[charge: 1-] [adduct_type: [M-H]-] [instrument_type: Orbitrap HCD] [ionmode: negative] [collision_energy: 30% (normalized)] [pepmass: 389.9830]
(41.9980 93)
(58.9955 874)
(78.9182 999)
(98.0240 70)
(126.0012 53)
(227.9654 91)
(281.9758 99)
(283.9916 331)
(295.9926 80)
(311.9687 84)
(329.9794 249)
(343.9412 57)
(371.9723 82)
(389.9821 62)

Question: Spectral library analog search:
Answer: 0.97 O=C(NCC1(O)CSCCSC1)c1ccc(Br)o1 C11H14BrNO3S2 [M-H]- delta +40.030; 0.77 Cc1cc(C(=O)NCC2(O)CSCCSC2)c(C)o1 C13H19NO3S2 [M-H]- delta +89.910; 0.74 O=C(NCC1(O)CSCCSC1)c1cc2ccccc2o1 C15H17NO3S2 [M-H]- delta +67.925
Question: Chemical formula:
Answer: C14H18BrNO3S2
Question: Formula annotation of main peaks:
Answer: 329.9794 C12H13BrNO3S-, 311.9687 C12H11BrNO2S-, 283.9916 C11H11BrNO3-, 281.9758 C11H9BrNO3-, 227.9654 C8H7BrNO2-, 78.9182 Br-, 58.9955 C2H3S-, 41.9980 CNO-
Question: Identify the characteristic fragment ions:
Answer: 78.9182 = bromide, 41.9980 = cyanate
Question: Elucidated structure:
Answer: COc1ccc(Br)c(C(=O)NCC2(O)CSCCSC2)c1
